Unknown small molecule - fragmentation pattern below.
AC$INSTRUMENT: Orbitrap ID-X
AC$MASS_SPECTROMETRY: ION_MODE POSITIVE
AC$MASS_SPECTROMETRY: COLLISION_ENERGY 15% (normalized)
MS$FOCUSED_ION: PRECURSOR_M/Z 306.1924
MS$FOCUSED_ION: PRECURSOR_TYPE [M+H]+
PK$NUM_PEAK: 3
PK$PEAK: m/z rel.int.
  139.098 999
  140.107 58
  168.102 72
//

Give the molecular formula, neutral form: C15H23N5O2. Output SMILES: CC(=O)NC1(C(=O)N2CCC(c3ncn[nH]3)C2)CCCCC1.
